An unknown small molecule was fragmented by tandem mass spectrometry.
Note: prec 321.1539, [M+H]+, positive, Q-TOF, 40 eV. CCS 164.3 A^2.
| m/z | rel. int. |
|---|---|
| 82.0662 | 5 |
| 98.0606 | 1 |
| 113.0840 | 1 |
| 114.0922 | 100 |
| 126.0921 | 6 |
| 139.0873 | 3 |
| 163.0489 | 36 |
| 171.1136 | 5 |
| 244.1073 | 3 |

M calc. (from [M+H]+): 321.1539 - 1.0073 = 320.1466 Da
35 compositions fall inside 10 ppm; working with C13H19F3N4O2 (+1.9 ppm; RDBE 5).
The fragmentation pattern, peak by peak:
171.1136 C8H15N2O2+, loss of C5H5F3N2
163.0489 C6H6F3N2+, loss of C7H14N2O2
126.0921 C7H12NO+, loss of C6H8F3N3O
114.0922 C6H12NO+, loss of C7H8F3N3O
82.0662 C5H8N+, loss of C8H12F3N3O2
Here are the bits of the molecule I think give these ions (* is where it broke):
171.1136 *CN1CCCC1(COC)C(N)=O
163.0489 *Cc1nccn1CC(F)(F)F
126.0921 *CN1CCCC1(*)COC
114.0922 *N1CCCC1(*)COC
Solution: 2-(methoxymethyl)-1-{[1-(2,2,2-trifluoroethyl)-1H-imidazol-2-yl]methyl}pyrrolidine-2-carboxamide (C13H19F3N4O2), SMILES COCC1(C(N)=O)CCCN1Cc1nccn1CC(F)(F)F.
